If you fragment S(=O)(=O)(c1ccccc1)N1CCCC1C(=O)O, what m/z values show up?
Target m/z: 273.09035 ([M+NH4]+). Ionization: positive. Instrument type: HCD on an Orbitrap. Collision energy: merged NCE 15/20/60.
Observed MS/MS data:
abundant: [210.05824 [C10H12NO2S+] 95.04878 256.06321 [C11H14NO4S+]]
less abundant: [105.04436 77.03831 [C6H5+] 141.00040 [C6H5O2S+]]
low abundance: [53.03835 [C4H5+] 157.01070]
